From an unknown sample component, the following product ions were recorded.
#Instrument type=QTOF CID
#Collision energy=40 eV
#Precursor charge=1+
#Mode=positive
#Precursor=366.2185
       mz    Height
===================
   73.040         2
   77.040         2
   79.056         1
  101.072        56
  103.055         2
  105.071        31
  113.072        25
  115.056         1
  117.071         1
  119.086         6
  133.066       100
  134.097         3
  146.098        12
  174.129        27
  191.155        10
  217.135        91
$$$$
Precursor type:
[M+H]+
Monoisotopic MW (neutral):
365.2103
Can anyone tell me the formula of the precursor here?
C22H28N3O2+
What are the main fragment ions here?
217.135 C13H17N2O+, 174.129 C12H16N+, 133.066 C9H9O+, 105.071 C8H9+, 101.072 C4H9N2O+
Peak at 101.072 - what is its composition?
C4H9N2O+
Interpret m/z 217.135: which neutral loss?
C9H11NO
Provide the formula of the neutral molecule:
C22H27N3O2
Rings/DBs:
11
Please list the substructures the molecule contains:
tertiary amine, urea, benzene ring
Give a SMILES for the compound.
c1cccc2c1CN(CCCNC(=O)NC1CCOc3ccccc31)CC2
